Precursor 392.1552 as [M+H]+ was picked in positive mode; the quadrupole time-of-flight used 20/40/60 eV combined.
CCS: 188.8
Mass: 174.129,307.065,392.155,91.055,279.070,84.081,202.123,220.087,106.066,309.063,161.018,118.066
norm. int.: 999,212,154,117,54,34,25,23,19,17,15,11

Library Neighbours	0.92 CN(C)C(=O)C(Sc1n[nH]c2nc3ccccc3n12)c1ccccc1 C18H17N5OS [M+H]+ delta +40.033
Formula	C21H21N5OS
Fragments	307.065 C16H11N4OS+, 279.070 C15H11N4S+, 174.129 C12H16N+, 91.055 C7H7+, 84.081 C5H10N+
Smiles	O=C(C(Sc1nnc2[nH]c3ccccc3n12)c1ccccc1)N1CCCCC1
